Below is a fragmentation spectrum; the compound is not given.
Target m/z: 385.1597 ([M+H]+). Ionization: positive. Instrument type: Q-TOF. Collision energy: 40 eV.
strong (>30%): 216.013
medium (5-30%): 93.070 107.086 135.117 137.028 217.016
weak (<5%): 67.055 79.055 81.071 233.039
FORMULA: C18H25FN2O4S
SMILES: CS(=O)(=O)Nc1cc(C(=O)NCC2CCC3(CCCCC3)O2)ccc1F
